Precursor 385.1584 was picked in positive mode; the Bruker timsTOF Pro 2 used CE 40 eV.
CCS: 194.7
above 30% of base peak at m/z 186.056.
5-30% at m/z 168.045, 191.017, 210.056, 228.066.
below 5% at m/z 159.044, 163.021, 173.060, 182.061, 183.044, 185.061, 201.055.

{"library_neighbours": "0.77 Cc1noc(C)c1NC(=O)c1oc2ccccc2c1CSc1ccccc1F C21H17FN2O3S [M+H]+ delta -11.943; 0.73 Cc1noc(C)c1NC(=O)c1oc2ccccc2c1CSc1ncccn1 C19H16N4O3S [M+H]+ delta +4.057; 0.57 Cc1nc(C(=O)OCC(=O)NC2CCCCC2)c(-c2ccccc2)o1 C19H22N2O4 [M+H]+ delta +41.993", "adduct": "[M+H]+", "candidate_formulas": "C21H24N2O3S (+0.9 ppm), C11H25N6O7P (-2.9 ppm), C13H20F4N6O3 (-5.7 ppm), C17H25F4O3P (+8.8 ppm), C8H24ClF3N10S (-9.2 ppm); 111 CHNOPSFCl formulas within 10 ppm", "formula": "C21H24N2O3S", "fragments": "191.017 C10H7O2S+, 163.021 C9H7OS+", "name": "3-[(cyclohexylsulfanyl)methyl]-N-(3,5-dimethyl-1,2-oxazol-4-yl)-1-benzofuran-2-carboxamide", "smiles": "Cc1noc(C)c1NC(=O)c1oc2ccccc2c1CSC1CCCCC1"}
